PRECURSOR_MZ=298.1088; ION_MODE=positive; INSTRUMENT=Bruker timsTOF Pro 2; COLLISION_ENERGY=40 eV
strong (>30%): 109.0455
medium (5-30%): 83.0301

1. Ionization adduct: [M+H]+
2. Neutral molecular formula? C14H16FNO5
3. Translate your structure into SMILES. C(=O)(O)CN(Cc1ccc(F)cc1)C(=O)C1COCCO1
